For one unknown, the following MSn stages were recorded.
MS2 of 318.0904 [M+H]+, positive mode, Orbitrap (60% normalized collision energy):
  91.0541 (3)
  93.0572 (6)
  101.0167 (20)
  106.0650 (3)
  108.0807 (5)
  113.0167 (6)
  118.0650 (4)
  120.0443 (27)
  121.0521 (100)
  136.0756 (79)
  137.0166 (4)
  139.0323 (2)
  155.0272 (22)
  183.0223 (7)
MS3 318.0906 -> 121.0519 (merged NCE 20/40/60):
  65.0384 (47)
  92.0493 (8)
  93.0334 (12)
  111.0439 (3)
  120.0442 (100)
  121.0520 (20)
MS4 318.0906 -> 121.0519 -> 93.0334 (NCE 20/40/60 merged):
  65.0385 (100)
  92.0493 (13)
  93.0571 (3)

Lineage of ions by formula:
C15H16N3O3S+ -(C8H9N2O2S)-> C7H7NO+ -(CH2N)-> C6H5O+
Q: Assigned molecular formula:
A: C15H15N3O3S
Q: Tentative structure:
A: COc1ccccc1N1CC(C(=O)Nc2nccs2)CC1=O
